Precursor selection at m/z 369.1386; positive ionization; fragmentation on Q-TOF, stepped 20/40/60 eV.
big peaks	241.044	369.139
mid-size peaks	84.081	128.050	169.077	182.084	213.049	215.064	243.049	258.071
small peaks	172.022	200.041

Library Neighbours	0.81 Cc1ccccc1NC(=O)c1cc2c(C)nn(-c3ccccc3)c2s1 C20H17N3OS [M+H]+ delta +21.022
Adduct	[M+H]+
Neutral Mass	368.1307
Formula	C19H20N4O2S
Groups	amide; lactam; benzene ring; thiophene; pyrazole
Smiles	C1(NC(=O)c2cc3c(C)nn(-c4ccccc4)c3s2)CCCCNC1=O
